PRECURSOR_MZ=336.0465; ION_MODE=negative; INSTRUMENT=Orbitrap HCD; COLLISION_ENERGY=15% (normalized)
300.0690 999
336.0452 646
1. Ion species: [M+Cl]-
2. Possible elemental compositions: C16H15NO3S (-0.6 ppm), C10H14F3NO6 (-0.7 ppm), C8H19N3O5S2 (+1.6 ppm), C17H8FN5 (+2.4 ppm), C9H21ClN3O2PS (-3.2 ppm); 24 CHNOPSFCl formulas within 5 ppm
3. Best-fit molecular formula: C16H15NO3S
4. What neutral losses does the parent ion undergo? ClH (hydrogen chloride) to 300.0690
5. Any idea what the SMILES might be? CC(O)(CNC(=O)c1cc2ccccc2s1)c1ccco1
